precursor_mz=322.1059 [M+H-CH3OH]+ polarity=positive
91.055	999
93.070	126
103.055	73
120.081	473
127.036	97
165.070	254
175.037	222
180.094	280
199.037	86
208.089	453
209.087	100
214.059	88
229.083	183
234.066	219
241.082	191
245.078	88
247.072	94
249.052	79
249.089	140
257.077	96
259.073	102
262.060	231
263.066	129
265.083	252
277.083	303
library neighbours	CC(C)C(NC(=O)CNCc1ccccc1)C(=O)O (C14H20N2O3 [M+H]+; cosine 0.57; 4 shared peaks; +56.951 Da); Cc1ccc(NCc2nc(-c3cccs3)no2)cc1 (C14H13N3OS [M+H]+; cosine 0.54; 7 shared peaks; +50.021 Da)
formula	C18H18F3NO3
fragments	175.037 C8H6F3O+, 120.081 C8H10N+, 103.055 C8H7+, 93.070 C7H9+, 91.055 C7H7+
diagnostic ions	91.055 = benzyl/tropylium
smiles	COCc1cccc(CNC(=O)COc2ccc(C(F)(F)F)cc2)c1
instrument	Bruker timsTOF Pro 2
collision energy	40 eV
ccs	169.4
